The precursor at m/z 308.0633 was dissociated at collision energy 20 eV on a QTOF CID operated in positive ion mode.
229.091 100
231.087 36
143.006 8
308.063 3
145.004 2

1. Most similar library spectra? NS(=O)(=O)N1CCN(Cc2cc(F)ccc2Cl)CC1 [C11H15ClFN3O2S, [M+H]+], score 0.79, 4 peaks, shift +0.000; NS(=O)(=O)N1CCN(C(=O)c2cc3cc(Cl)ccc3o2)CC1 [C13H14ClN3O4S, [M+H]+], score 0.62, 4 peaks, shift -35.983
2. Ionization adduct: [M+H]+
3. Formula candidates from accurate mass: C11H15ClFN3O2S (+0.9 ppm), C14H8F3N3O2 (-2.7 ppm), C13H13ClF3NO2 (-8.7 ppm); 63 CHNOPSFCl formulas within 10 ppm
4. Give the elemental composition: C11H15ClFN3O2S
5. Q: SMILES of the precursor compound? NS(=O)(=O)N1CCN(Cc2ccc(Cl)c(F)c2)CC1
6. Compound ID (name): 4-[(4-chloro-3-fluorophenyl)methyl]piperazine-1-sulfonamide
